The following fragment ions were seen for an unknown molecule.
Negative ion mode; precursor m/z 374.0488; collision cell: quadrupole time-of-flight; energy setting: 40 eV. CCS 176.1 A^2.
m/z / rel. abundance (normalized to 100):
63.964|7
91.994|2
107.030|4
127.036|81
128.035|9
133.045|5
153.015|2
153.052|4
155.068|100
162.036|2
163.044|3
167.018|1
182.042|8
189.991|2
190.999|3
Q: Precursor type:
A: [M-H]-
Q: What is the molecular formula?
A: C16H13F4NO3S
Q: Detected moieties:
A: amide; benzene ring; aryl fluoride
Q: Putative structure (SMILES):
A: CC(C(=O)Nc1cc(F)ccc1F)S(=O)(=O)Cc1ccc(F)c(F)c1
